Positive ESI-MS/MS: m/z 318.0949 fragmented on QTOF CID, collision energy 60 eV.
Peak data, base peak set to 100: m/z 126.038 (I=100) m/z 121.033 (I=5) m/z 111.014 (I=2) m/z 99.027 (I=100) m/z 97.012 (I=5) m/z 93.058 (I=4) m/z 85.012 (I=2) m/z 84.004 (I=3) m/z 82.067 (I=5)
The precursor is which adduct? [M+H]+
Formula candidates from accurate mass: C12H19N3O3S2 (+2.6 ppm), C8H18F2N5O2PS (-3.4 ppm), C12H22ClF2NS2 (+8.2 ppm); 56 CHNOPSFCl formulas within 10 ppm
Deduce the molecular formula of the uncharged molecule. C12H19N3O3S2
Proposed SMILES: CCc1cnc(CNC(=O)N2CCCS(=O)(=O)CC2)s1
